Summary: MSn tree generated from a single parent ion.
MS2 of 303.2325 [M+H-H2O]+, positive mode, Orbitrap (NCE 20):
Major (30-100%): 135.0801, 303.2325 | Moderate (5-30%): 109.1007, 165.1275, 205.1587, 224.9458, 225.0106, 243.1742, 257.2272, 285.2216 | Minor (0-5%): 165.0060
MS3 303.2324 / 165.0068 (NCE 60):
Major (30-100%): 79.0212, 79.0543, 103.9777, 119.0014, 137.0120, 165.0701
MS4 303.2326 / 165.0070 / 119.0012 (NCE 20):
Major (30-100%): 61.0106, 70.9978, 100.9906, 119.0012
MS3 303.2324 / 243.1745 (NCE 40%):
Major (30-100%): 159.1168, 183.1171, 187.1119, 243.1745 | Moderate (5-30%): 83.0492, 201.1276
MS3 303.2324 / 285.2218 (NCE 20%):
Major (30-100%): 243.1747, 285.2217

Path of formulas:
C20H31O2+, minus C3H8O gives C17H23O+
C20H31O2+, minus H2O gives C20H29O+
Deduce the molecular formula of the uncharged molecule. C20H32O3. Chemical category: Diterpenoids. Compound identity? DITERPENE DERIV 329. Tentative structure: CC1=CC(=O)CC2C1(C)CCC(C)C2(C)CCC(C)CC(=O)O.
